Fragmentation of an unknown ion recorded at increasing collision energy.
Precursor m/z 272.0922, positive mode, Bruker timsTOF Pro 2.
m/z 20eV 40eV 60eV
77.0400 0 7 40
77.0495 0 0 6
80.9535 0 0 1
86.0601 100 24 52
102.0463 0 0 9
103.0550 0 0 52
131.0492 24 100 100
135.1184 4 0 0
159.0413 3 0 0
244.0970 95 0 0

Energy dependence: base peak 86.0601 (C4H8NO+) at low CE -> 131.0492 (C9H7O+) at high CE.
By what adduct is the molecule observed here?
[M+H-NH3]+
Give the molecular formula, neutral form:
C15H16N2O4
What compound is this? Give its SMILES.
NC(=O)C1COCCN1C(=O)Cc1coc2ccccc12
